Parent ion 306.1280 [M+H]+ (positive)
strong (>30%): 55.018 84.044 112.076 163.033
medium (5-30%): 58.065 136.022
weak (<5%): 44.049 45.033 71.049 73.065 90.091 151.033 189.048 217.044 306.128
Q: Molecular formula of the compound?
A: C15H19N3O2S
Q: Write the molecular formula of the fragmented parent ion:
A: C15H20N3O2S+
Q: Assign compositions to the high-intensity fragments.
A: 163.033 C8H7N2S+; 112.076 C6H10NO+; 84.044 C4H6NO+
Q: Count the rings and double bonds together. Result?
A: 8
Q: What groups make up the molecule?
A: amide; methoxy; benzene ring; thiazole
Q: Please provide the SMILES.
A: C1C(C(=O)NCCCOC)CN1c1nc2ccccc2s1
Q: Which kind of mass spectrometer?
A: Orbitrap ID-X
Q: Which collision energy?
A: NCE 45%
